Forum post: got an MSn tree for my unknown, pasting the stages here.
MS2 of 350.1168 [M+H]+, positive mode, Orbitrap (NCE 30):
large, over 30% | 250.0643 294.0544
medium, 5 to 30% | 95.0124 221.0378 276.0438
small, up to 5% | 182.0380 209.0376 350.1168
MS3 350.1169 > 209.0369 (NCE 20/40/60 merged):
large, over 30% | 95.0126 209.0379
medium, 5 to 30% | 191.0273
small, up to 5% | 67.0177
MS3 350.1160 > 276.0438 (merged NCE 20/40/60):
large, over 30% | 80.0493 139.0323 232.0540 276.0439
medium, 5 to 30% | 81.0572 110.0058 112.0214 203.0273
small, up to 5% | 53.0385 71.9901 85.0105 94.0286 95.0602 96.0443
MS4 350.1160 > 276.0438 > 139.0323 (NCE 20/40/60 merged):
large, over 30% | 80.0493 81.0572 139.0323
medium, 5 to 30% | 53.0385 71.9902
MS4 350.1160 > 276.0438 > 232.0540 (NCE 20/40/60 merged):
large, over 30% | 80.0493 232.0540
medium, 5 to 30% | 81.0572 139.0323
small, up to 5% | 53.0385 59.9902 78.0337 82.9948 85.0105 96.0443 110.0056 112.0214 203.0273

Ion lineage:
C16H20N3O4S+ -(C7H11NO2)-> C9H9N2O2S+
C16H20N3O4S+ -(C4H10O)-> C12H10N3O3S+ -(C6H3NO3)-> C6H7N2S+
C16H20N3O4S+ -(C4H10O)-> C12H10N3O3S+ -(CO2)-> C11H10N3OS+
formula	C16H19N3O4S
smiles	CC(C)(C)OC(=O)N1CCc2nc(NC(=O)c3ccoc3)sc2C1
